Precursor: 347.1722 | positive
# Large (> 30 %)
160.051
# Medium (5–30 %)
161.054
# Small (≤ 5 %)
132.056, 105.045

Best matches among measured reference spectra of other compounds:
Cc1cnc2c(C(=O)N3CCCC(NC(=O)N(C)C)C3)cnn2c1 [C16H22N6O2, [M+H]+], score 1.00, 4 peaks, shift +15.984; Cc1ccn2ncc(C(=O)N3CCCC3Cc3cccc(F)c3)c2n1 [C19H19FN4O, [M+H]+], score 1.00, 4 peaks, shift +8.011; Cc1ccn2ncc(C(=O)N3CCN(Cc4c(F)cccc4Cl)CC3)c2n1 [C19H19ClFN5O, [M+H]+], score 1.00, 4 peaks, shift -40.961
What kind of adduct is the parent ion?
[M+H]+
Molecular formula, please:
C17H22N4O4
Write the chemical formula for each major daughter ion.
160.051 C8H6N3O+
Annotated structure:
CCOC1CC(NC(=O)c2cnn3ccc(C)nc23)(C(=O)O)C1(C)C
Which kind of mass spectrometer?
Bruker timsTOF Pro 2
Collision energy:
40 eV
Collision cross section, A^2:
178.3
